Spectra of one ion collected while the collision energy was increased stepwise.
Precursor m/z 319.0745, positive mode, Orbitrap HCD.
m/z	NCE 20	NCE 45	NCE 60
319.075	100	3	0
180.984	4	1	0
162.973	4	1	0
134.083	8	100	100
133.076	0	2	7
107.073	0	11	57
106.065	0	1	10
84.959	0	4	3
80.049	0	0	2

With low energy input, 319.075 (C15H15N2O4S+) is the prominent product ion; with high energy input, 134.083 (C8H10N2+) is.
adduct	[M+H]+
formula	C15H14N2O4S
smiles	C1CCc2cc(NS(=O)(=O)c3cccc4c3OCO4)cnc21
